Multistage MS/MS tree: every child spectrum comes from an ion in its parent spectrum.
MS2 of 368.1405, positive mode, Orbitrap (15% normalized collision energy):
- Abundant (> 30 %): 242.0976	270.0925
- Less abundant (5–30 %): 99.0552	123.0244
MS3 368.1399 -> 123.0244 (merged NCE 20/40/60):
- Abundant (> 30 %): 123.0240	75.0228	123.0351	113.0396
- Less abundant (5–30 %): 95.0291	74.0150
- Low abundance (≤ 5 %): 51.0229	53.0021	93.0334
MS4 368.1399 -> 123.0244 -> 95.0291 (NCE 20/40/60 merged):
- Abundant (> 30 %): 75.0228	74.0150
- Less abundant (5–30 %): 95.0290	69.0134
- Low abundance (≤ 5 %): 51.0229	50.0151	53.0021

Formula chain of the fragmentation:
C20H19FN3O3+ -(C13H15N3O2)-> C7H4FO+ -(CO)-> C6H4F+
Precursor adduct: [M+H]+. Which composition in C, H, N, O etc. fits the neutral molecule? C20H18FN3O3. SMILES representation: Cc1cc(NC(=O)C(Cc2ccccc2)NC(=O)c2ccc(F)cc2)no1.
